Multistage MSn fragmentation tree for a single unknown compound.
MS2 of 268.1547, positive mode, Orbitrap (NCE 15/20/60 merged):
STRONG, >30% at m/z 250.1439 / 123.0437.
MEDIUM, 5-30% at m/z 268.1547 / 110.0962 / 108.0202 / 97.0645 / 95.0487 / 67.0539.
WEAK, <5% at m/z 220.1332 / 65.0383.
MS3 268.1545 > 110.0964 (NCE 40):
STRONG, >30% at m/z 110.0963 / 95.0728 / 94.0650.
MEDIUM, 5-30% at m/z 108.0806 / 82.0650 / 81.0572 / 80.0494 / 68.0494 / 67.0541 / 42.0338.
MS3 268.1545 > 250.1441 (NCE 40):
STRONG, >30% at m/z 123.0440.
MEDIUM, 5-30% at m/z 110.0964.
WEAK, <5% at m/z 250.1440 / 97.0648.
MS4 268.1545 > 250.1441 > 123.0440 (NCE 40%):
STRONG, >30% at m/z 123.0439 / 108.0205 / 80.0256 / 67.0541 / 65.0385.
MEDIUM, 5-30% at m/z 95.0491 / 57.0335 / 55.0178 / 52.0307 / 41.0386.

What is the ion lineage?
C14H22NO4+ -(C7H10O4)-> C7H12N+
C14H22NO4+ -(H2O)-> C14H20NO3+ -(C7H13NO)-> C7H7O2+
Precursor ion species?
[M+H]+
Proposed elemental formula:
C14H21NO4
Candidate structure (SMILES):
CCc1occc1C(=O)N(C)CC1(O)CCOCC1
Record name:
2-ethyl-N-[(4-hydroxyoxan-4-yl)methyl]-N-methylfuran-3-carboxamide
